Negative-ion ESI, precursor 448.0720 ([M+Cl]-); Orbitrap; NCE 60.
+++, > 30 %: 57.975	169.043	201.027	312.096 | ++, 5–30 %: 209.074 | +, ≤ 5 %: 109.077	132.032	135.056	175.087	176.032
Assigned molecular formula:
C18H18F3N3O3S
What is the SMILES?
CC(C)c1cc(=O)n2c(n1)SCC2CC(=O)Nc1ccc(OC(F)(F)F)cc1
